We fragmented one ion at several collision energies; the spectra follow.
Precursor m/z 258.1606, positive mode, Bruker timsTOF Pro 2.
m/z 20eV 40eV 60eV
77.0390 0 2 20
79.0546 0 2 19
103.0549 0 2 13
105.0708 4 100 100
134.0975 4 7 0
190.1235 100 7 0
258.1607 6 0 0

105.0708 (C8H9+) becomes the base peak at high energy, while 190.1235 (C12H16NO+) holds that role at low energy.
Fragmented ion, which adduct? [M+H]+
Product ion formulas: 190.1235 C12H16NO+, 105.0708 C8H9+, 103.0549 C8H7+, 79.0546 C6H7+, 77.0390 C6H5+
Molecular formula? C15H19N3O
Suggested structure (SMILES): C(C(=O)NCCCn1ccnc1)c1ccc(C)cc1
Substance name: N-[3-(1H-imidazol-1-yl)propyl]-2-(4-methylphenyl)acetamide
